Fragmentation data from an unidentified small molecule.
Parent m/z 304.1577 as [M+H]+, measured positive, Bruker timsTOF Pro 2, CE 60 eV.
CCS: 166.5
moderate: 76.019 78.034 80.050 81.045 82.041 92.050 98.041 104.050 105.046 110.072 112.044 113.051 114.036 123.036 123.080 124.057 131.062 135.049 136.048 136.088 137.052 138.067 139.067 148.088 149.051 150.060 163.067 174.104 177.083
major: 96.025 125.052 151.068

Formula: C15H18FN5O
Smiles: Fc1cccnc1NCC1CCC(c2nc(C3CC3)n[nH]2)O1
